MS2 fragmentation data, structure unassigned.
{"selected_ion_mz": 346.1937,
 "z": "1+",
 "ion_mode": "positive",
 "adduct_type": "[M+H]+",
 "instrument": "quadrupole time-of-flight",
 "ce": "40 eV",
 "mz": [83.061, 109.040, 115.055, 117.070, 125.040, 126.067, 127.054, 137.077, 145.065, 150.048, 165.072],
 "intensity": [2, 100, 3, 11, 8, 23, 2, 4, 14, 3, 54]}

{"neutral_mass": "345.1853", "precursor_ion": "C19H25FN3O2+", "fragments": "165.072 C10H10FO+; 137.077 C9H10F+; 126.067 C5H8N3O+; 125.040 C7H6FO+; 117.070 C9H9+", "formula": "C19H24FN3O2", "rdbe": "9", "groups": "amide; benzene ring; pyrazole; aryl fluoride", "smiles": "Cc1cc(C(=O)NC2CCCOc3c(F)cccc32)nn1C(C)(C)C"}
